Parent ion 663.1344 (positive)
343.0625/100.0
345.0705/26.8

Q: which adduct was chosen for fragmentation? [2M+Na]+. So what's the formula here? C16H14ClFN2O2. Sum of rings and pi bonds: 10. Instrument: Bruker timsTOF Pro 2. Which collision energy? 20/40 eV combined. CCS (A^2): 234.4.
